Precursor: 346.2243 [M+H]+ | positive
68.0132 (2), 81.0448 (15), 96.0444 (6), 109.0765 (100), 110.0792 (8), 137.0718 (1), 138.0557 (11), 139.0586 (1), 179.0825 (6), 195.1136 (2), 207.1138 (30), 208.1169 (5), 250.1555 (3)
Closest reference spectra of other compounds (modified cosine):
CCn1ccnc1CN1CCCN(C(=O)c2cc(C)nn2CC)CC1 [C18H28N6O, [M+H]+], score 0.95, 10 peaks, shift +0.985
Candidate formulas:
C18H27N5O2 (+1.6 ppm), C15H28FN5O3 (-1.7 ppm), C16H32N3O3P (-3.2 ppm), C15H31N5O2S (-8.2 ppm), C16H26F3N5 (+8.7 ppm); 19 CHNOPSFCl formulas within 10 ppm
What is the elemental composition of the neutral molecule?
C18H27N5O2
What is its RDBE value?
8
Which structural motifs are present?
amide; tertiary amine; imidazole
Give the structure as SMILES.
CCc1noc(C)c1C(=O)N1CCCN(Cc2nccn2CC)CC1
Instrument:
Bruker timsTOF Pro 2
CE:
40 eV
CCS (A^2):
180.4
